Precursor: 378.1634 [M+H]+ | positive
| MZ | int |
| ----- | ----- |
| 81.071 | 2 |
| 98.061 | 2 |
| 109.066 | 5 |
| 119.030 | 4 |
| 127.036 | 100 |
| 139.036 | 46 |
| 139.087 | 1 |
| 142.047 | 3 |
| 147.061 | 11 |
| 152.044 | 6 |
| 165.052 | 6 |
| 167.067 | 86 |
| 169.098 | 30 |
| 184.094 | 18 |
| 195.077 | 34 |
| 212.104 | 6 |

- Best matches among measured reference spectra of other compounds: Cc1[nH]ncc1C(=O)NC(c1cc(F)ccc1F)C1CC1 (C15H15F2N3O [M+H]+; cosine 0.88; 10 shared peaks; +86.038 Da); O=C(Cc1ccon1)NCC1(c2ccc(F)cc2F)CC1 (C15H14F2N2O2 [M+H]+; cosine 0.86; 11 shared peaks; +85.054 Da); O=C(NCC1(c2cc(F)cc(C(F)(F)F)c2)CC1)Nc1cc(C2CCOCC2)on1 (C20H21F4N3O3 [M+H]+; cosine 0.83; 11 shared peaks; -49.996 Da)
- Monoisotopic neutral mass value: 377.1551
- Candidate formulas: C11H28N3O9P (-0.5 ppm), C21H25ClFNO2 (+0.9 ppm), C19H21F2N3O3 (+2.7 ppm), C13H23N5O8 (+3.9 ppm), C24H24ClNO (+3.9 ppm); 94 CHNOPSFCl formulas within 10 ppm
- Elemental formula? C19H21F2N3O3
- Structural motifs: urea, benzene ring, aryl fluoride
- Proposed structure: O=C(NCC1(c2ccc(F)cc2F)CC1)Nc1cc(C2CCOCC2)on1
- Instrument: Bruker timsTOF Pro 2
- Which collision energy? 40 eV
- CCS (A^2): 192.3
